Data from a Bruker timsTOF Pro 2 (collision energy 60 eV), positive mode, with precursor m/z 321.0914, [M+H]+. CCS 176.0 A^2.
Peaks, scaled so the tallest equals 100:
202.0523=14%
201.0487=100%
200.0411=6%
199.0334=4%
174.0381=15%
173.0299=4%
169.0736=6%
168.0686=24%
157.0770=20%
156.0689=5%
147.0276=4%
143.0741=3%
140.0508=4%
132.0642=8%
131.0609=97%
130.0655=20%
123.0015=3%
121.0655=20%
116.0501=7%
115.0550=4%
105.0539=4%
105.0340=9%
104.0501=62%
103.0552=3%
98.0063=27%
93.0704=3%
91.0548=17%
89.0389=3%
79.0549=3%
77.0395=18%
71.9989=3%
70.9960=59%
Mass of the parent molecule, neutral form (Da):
320.0831
Can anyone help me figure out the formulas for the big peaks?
201.0487 C11H9N2S+, 130.0655 C9H8N+, 121.0655 C8H9O+, 104.0501 C7H6N+, 98.0063 C4H4NS+
Peak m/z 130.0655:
C9H8N+
Any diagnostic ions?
91.0548 = benzyl/tropylium; 77.0395 = phenyl
Which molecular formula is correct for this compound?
C15H16N2O4S
Rings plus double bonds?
9
Structure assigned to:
methyl 2-[2-(2-methoxy-2-phenylacetamido)-1,3-thiazol-4-yl]acetate
What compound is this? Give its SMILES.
C(=O)(Cc1csc(NC(=O)C(OC)c2ccccc2)n1)OC
